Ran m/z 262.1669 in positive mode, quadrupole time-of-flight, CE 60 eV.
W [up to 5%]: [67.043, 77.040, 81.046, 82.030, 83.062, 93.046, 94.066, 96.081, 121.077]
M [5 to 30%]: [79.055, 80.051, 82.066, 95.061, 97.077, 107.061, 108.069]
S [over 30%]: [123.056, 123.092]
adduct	[M+H]+
formula	C13H19N5O
smiles	Cc1c(C(=O)NC(C)c2cnn(C)c2C)cnn1C
